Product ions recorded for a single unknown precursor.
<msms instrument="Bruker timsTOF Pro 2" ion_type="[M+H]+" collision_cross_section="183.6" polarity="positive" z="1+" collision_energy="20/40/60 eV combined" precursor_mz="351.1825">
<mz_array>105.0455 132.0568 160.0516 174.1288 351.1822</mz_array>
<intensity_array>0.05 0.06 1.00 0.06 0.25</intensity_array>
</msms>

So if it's [M+H]+, the molecule itself is 351.1825 - 1.0073 = 350.1752 Da.
44 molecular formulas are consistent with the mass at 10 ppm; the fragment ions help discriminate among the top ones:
C17H23FN4O3 -0.6 ppm, 100%
C13H22N10S +0.7 ppm, 100%
C20H22N4O2 +2.7 ppm, 100%
C15H23ClN8 +5.1 ppm, 100%
C15H20F2N8 -7.6 ppm, 100%
Both C20H22N4O2 and C13H22N10S account for the product ions equally. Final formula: C20H22N4O2 (+2.7 ppm, RDBE 12).
Diagnostic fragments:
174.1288 C12H16N+, loss of C8H7N3O2
160.0516 C8H6N3O+, loss of C12H17NO
132.0568 C7H6N3+, loss of C13H17NO2
Explained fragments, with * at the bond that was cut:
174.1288 *CC1CN(*)CCC1c1ccccc1
160.0516 *C(=O)c1cnn2ccc(C)nc12
132.0568 *c1cnn2ccc(C)nc12
Assigned: rac-[(3R,4R)-1-{5-methylpyrazolo[1,5-a]pyrimidine-3-carbonyl}-4-phenylpiperidin-3-yl]methanol / C20H22N4O2 / Cc1ccn2ncc(C(=O)N3CCC(c4ccccc4)C(CO)C3)c2n1
